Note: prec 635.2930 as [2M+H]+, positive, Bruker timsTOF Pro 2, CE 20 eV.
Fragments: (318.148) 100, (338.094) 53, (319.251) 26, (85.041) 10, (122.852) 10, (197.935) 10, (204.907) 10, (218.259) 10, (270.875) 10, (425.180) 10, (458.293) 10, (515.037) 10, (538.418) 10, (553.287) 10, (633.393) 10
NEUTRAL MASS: 317.1427
FORMULA: C18H20FNO3
